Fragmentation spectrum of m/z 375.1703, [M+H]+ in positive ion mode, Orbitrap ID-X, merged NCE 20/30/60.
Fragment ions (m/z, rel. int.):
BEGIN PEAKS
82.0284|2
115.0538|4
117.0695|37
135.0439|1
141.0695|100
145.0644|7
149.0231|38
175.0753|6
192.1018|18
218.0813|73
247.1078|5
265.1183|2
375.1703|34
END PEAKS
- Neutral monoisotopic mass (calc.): 374.1630
- Give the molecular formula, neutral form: C23H22N2O3
- Number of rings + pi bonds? 14
- Which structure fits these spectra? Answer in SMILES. O=C(NCc1cccc2ccccc12)N1CCC(c2ccc3c(c2)OCO3)C1
